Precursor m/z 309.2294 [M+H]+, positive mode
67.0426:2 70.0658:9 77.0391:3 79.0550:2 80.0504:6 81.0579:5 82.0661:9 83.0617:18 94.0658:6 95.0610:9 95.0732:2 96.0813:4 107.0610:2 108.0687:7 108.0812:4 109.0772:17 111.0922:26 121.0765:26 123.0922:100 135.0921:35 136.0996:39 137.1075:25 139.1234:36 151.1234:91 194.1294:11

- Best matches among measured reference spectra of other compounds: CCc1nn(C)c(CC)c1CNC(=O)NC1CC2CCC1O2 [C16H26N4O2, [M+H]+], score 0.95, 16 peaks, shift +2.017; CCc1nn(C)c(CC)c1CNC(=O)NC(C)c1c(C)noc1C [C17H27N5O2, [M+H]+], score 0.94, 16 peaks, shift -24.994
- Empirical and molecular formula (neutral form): C16H28N4O2
- What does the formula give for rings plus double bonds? 5
- Annotation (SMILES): CCc1nn(C)c(CC)c1CNC(=O)NCC1(C)CCCO1
- Proposed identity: 3-[(3,5-diethyl-1-methyl-1H-pyrazol-4-yl)methyl]-1-[(2-methyloxolan-2-yl)methyl]urea
- Which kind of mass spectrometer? Bruker timsTOF Pro 2
- Energy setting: 60 eV
- Collision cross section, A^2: 179.9
